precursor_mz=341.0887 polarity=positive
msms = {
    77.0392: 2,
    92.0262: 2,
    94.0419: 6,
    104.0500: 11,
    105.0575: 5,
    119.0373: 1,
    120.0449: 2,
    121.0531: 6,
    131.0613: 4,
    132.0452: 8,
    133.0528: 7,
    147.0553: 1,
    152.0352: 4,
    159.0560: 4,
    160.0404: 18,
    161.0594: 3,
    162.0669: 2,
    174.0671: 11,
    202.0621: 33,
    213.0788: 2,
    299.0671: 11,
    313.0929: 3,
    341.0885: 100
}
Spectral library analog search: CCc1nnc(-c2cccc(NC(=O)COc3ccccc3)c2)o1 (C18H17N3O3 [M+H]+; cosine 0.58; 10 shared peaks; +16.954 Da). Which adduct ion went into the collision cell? [M+H]+. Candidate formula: C16H12N4O5. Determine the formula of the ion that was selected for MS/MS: C16H13N4O5+. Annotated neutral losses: CO (carbon monoxide) to 313.0929. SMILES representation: O=C(COc1cccc([N+](=O)[O-])c1)Nc1cccc(-c2nnco2)c1. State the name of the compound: 2-(3-nitrophenoxy)-N-[3-(1,3,4-oxadiazol-2-yl)phenyl]acetamide. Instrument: Bruker timsTOF Pro 2. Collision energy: 20/40/60 eV combined. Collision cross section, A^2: 170.3.
